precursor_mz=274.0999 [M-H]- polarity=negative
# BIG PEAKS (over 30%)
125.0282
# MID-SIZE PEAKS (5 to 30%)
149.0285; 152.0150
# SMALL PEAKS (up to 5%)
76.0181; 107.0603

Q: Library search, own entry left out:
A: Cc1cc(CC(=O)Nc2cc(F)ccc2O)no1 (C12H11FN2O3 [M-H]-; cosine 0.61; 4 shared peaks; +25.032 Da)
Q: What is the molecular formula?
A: C14H14FN3O2
Q: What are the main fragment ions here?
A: 152.0150 C7H3FNO2-; 149.0285 C8H4FNO-; 125.0282 C6H4FNO-; 107.0603 C6H7N2-
Q: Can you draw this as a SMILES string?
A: COc1ccc(NC(=O)c2cc(C3CC3)[nH]n2)cc1F
Q: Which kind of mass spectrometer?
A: Bruker timsTOF Pro 2
Q: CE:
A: 60 eV
Q: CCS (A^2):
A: 188.1
